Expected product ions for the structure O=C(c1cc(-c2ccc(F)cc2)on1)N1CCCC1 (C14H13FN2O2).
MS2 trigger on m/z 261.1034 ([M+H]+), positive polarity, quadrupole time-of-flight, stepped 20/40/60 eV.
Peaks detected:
strong (>30%): 98.0605 123.0244 261.1040
medium (5-30%): 95.0294 107.0294 134.0404 190.0304
weak (<5%): 70.0653 75.0233 83.0290 132.0371 145.0326
